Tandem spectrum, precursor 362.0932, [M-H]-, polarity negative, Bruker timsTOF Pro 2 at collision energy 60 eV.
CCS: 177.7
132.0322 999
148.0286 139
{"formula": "C15H17N5O4S", "smiles": "Cn1cc(C2CN(S(=O)(=O)c3ccc4[nH]c(=O)[nH]c4c3)CCO2)cn1", "name": "5-{[2-(1-methyl-1H-pyrazol-4-yl)morpholin-4-yl]sulfonyl}-2,3-dihydro-1H-1,3-benzodiazol-2-one"}
